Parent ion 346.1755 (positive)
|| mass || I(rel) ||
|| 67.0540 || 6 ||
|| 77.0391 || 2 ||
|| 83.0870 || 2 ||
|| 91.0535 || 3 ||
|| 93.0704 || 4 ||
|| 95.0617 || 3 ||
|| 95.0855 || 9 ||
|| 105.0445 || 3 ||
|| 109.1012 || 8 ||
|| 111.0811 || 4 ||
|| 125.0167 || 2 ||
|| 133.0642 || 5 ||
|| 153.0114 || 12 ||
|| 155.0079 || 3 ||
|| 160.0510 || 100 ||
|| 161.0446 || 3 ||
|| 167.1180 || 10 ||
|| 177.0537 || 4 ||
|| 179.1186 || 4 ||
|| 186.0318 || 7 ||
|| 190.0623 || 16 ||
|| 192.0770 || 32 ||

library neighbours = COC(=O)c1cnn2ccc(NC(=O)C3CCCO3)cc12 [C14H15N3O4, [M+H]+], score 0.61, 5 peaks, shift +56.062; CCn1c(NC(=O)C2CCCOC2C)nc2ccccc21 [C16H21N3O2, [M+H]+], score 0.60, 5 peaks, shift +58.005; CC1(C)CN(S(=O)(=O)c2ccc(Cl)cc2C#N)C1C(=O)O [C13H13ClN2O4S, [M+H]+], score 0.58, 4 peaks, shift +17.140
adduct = [M+H]+
formula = C18H23N3O4
fragments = 192.0770 C9H10N3O2+; 190.0623 C9H8N3O2+; 186.0318 C9H4N3O2+; 160.0510 C8H6N3O+; 111.0811 C7H11O+; 109.1012 C8H13+; 95.0855 C7H11+; 67.0540 C5H7+
groups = ester; amide; methoxy; pyridine; pyrazole
smiles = CCC1CC(CC(=O)Nc2ccn3ncc(C(=O)OC)c3c2)CCO1
name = methyl 5-[2-(2-ethyloxan-4-yl)acetamido]pyrazolo[1,5-a]pyridine-3-carboxylate
instrument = Bruker timsTOF Pro 2
collision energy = 40 eV
ccs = 187.4
